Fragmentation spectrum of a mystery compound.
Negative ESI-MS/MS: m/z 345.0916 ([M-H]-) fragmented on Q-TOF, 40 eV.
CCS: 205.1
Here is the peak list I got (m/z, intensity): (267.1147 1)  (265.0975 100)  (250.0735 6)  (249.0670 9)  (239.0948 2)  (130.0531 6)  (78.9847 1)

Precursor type [M-H]-; M(neutral) = 345.0916 + 1.0073 = 346.0989 Da.
Entry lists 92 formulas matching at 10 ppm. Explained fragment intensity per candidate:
C17H18N2O4S +0.4 ppm, 100%
C10H18N8O2S2 -1.6 ppm, 100%
C16H16FN4O2P -1.8 ppm, 100%
No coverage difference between C17H18N2O4S and C10H18N8O2S2 was observed; formula = C17H18N2O4S (+0.4 ppm, RDBE 10).
Subformula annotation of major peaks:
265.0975 C16H13N2O2-, loss of CH4O2S
249.0670 C15H9N2O2-, loss of C2H8O2S
Here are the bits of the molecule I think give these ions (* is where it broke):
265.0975 *N1CCc2c(NC(=O)c3ccc(OC)cc3)cccc21
249.0670 *Oc1ccc(C(=O)Nc2cccc3c2CCN3*)cc1
Confirmed: O=C(Nc1cccc2c1CCN2S(C)(=O)=O)c1ccc(OC)cc1 (C17H18N2O4S).
